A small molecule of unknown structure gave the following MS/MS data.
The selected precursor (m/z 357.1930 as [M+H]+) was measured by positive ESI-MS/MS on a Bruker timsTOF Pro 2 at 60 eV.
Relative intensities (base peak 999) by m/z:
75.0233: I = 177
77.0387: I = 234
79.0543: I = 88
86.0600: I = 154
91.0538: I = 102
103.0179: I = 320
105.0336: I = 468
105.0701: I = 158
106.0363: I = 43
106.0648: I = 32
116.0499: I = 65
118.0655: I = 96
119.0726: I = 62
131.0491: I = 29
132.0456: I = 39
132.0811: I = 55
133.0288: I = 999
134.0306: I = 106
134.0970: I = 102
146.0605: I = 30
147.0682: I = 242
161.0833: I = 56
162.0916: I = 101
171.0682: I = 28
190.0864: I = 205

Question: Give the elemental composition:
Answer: C19H24N4O3
Question: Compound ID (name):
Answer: N-ethyl-N-methyl-3-[4-(3-methyl-1,2,4-oxadiazol-5-yl)piperidine-1-carbonyl]benzamide
Question: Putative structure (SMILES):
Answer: CCN(C)C(=O)c1cccc(C(=O)N2CCC(c3nc(C)no3)CC2)c1
